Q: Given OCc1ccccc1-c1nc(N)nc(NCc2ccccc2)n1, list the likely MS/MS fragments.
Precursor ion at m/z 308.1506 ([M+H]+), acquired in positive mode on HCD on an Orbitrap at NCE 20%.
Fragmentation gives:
91.054, 5; 290.140, 100; 308.151, 11
